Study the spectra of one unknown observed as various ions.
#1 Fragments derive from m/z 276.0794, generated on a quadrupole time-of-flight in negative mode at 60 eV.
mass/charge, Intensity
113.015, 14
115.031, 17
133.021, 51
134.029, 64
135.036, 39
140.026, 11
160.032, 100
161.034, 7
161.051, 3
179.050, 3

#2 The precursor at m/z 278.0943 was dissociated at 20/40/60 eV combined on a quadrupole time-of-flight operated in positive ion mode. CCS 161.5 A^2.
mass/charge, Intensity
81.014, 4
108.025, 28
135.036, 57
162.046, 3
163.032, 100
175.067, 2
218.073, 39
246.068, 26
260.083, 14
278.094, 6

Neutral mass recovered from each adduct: 277.0867 from 276.0794 as [M-H]-, 277.0870 from 278.0943 as [M+H]+.
Question: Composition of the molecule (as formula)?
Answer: C13H12FN3O3
Question: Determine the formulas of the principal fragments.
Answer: from the [M+H]+ precursor, 260.083 C13H11FN3O2+, 246.068 C12H9FN3O2+, 218.073 C11H9FN3O+, 163.032 C8H4FN2O+, 135.036 C7H4FN2+
Question: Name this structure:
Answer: methyl 1-(6-fluoro-1H-1,3-benzodiazole-4-amido)cyclopropane-1-carboxylate
Question: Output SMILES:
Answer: COC(=O)C1(NC(=O)c2cc(F)cc3[nH]cnc23)CC1
